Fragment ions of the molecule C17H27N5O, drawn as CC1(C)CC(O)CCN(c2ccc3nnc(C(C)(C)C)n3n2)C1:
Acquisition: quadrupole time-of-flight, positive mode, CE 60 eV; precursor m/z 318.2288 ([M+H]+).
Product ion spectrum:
|mass|I (%)|
|:-:|:-:|
|82.0649|26|
|93.0450|20|
|121.0510|92|
|148.0621|52|
|161.0829|39|
|177.1131|26|
|180.1383|100|
|188.0935|25|
|189.1004|20|
|204.1250|51|
|302.1972|35|
